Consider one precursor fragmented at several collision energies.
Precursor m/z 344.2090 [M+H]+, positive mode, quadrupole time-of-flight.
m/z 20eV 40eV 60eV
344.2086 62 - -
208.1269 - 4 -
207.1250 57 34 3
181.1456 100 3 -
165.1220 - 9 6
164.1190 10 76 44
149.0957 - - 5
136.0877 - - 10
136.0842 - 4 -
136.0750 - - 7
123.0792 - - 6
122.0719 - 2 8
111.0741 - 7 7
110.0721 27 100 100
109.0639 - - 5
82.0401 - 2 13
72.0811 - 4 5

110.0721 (C5H8N3+) becomes the base peak at high energy, while 181.1456 (C9H17N4+) holds that role at low energy.
Fragments	207.1250 C10H15N4O+; 181.1456 C9H17N4+; 164.1190 C9H14N3+; 110.0721 C5H8N3+; 82.0401 C3H4N3+
Formula	C18H25N5O2
Smiles	CC(C)C(NC(=O)NCCOc1ccccc1)c1nnc2n1CCC2
